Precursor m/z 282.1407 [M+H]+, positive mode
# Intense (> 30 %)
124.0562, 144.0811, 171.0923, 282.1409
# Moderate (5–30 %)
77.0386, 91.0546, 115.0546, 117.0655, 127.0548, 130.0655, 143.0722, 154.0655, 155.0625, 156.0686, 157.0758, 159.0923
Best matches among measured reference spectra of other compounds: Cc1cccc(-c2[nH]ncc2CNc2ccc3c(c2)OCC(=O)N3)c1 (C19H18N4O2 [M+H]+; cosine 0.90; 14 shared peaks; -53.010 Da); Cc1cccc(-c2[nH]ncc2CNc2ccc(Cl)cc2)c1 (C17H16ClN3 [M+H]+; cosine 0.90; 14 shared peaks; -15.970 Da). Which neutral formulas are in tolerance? C8H19N5O6 (-0.4 ppm), C11H24ClN3OS (+2.0 ppm), C17H16FN3 (+2.1 ppm), C9H15N9O2 (-5.1 ppm), C12H22F2NO2P (-7.8 ppm); 19 CHNOPSFCl formulas within 10 ppm. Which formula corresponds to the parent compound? C17H16FN3. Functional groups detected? aniline nitrogen, benzene ring, pyrazole, aryl fluoride. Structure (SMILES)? Cc1ccc(-c2n[nH]cc2CNc2ccccc2F)cc1. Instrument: Bruker timsTOF Pro 2. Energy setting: stepped 20/40/60 eV. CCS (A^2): 170.6.
